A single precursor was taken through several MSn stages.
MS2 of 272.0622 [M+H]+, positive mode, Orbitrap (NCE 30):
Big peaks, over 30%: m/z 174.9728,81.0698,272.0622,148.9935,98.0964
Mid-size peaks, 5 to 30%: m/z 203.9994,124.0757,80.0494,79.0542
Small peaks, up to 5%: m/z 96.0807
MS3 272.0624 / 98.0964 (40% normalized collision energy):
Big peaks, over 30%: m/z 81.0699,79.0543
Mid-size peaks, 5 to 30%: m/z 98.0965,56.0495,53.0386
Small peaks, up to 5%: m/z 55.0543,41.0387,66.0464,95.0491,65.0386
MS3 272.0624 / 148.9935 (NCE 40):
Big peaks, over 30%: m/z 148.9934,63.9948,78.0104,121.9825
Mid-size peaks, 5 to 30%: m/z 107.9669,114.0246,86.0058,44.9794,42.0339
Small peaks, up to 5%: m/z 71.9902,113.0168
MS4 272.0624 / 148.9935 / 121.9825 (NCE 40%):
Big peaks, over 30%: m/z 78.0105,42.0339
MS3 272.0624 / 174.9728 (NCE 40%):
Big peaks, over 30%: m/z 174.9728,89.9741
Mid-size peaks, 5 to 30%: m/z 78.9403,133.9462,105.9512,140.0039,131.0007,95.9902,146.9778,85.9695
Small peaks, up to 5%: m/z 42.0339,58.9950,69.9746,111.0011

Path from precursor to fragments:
C11H15ClN3OS+, minus C5H3ClN2OS gives C6H12N+
C11H15ClN3OS+, minus C7H9NO gives C4H6ClN2S+, minus CHN gives C3H5ClNS+
C11H15ClN3OS+, minus C6H11N gives C5H4ClN2OS+
Formula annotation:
C11H14ClN3OS
Elucidated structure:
C12CCCC1N(C(=O)Nc1snc(C)c1Cl)C2
